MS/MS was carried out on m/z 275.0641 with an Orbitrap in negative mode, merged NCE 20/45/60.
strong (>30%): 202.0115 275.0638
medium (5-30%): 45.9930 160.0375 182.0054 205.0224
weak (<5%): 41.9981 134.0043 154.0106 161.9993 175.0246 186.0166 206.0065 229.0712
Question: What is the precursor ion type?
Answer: [M-H]-
Question: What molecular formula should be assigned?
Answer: C11H11F3N2O3
Question: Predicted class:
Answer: Benzene and substituted derivatives / Trifluoromethylbenzenes
Question: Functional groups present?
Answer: amide; nitro; benzene ring; trifluoromethyl
Question: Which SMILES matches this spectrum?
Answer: c1c(NC(=O)C(C)C)ccc([N+](=O)[O-])c1C(F)(F)F
Question: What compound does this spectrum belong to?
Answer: flutamide
